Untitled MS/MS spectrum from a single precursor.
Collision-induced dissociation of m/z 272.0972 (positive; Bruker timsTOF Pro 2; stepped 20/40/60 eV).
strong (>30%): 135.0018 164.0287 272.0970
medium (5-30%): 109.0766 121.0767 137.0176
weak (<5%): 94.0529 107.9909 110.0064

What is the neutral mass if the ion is [M+H]+? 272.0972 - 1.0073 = 271.0899 Da.
formula_candidates=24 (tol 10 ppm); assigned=C13H13N5S; error=+2.8 ppm; rdbe=10
Top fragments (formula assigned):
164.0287 C7H6N3S+, loss of C6H8N2
137.0176 C6H5N2S+, loss of C7H9N3
135.0018 C6H3N2S+, loss of C7H11N3
121.0767 C7H9N2+, loss of C6H5N3S
109.0766 C6H9N2+, loss of C7H5N3S
Interpreted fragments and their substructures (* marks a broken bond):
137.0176 *c1ncnc2ccsc12
135.0018 *c1ncnc2ccsc12
121.0767 *CCc1c(C*)ncn1C
Pretty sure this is Cn1cnc2c1CCN(c1ncnc3ccsc13)C2 - formula checks out as C13H13N5S.
